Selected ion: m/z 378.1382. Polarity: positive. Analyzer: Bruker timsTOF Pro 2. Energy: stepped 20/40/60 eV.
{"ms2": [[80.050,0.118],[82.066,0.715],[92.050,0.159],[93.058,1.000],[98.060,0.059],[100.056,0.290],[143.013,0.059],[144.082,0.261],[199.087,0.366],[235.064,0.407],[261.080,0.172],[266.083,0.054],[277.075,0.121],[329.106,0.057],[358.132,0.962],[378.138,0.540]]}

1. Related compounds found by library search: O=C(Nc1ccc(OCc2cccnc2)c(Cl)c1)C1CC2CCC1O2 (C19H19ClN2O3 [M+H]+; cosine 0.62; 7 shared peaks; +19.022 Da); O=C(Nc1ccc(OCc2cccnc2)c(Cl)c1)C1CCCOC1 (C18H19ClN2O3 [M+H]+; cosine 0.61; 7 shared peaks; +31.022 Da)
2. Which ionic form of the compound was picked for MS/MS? [M+H]+
3. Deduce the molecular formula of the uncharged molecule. C19H21ClFN3O2
4. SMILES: O=C(CC1CCNCC1F)Nc1ccc(OCc2cccnc2)c(Cl)c1
